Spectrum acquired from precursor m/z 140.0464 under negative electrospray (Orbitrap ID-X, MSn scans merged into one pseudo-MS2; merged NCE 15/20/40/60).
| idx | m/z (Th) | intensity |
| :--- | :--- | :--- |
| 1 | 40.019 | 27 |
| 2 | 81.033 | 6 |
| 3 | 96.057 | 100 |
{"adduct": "[M-H]-", "neutral_mass": "141.0538", "candidate_formulas": "C5H7N3O2 (-1.1 ppm)", "formula": "C5H7N3O2", "fragments": "96.057 C4H6N3-; 81.033 C3H3N3-", "smiles": "Cn1ncnc1CC(=O)O"}
